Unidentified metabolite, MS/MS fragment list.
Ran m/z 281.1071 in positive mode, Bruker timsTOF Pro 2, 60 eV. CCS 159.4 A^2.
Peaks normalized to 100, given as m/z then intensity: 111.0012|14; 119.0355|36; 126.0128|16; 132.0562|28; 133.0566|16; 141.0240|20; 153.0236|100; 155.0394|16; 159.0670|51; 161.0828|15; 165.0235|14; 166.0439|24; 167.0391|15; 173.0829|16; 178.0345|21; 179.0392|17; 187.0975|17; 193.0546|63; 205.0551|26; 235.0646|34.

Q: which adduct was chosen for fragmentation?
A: [M+H]+
Q: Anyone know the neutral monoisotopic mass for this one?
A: 280.0994
Q: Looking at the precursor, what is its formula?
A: C12H17N4O2S+
Q: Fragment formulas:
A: 235.0646 C10H11N4OS+; 193.0546 C8H9N4S+; 159.0670 C8H7N4+; 153.0236 C5H5N4S+; 119.0355 C5H3N4+
Q: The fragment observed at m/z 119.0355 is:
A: C5H3N4+
Q: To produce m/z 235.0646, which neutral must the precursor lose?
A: C2H6O
Q: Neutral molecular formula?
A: C12H16N4O2S
Q: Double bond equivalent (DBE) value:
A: 7
Q: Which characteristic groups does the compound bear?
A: lactam, alcohol, thioether, piperidine, pyrimidine
Q: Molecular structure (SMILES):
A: CC1(O)CCCN(c2ncnc3c2NC(=O)CS3)C1
Q: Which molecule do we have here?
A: 4-(3-hydroxy-3-methylpiperidin-1-yl)-5H,6H,7H-pyrimido[4,5-b][1,4]thiazin-6-one
